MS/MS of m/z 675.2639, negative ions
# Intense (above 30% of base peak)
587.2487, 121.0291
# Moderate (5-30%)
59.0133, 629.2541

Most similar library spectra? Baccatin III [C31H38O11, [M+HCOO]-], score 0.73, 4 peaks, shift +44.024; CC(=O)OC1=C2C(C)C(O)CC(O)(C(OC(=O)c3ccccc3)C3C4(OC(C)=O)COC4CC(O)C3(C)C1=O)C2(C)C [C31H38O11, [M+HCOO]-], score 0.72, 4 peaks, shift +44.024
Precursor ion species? [M+HCOO]-
If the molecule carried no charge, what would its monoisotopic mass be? 630.2676
Neutral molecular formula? C33H42O12
For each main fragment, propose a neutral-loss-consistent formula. 587.2487 C31H39O11-; 121.0291 C7H5O2-; 59.0133 C2H3O2-
What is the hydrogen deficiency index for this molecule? 13
Compound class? Prenol lipids / Diterpenoids
Please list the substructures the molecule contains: ester, alcohol, benzene ring
Proposed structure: O(C(C)=O)C12COC1CC(O)C1(C)C(O)C(OC(C)=O)C3=C(C)C(OC(C)=O)CC(O)(C(OC(=O)c4ccccc4)C21)C3(C)C
Structure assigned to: 9-Dihydro-13-acetylbaccatin III
Natural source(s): Taxus wallichiana
Instrument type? Orbitrap ID-X, MSn scans merged into one pseudo-MS2
CE: merged NCE 15/20/40/60
